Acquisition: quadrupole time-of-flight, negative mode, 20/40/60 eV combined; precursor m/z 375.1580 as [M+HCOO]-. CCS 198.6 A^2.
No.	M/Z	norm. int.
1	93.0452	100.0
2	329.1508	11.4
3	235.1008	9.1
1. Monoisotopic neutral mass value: 330.1604
2. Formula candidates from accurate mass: C16H19FN6O (-1.9 ppm), C13H25F3N2O2S (+2.8 ppm), C14H28ClFO5 (-3.4 ppm), C14H26F3O3P (+8.0 ppm); 46 CHNOPSFCl formulas within 10 ppm
3. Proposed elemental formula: C16H19FN6O
4. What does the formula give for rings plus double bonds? 10
5. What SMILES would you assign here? O=C(NCC1CC(F)CN1Cc1ncccn1)Nc1cccnc1
6. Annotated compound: 3-{[(2S,4S)-4-fluoro-1-[(pyrimidin-2-yl)methyl]pyrrolidin-2-yl]methyl}-1-(pyridin-3-yl)urea
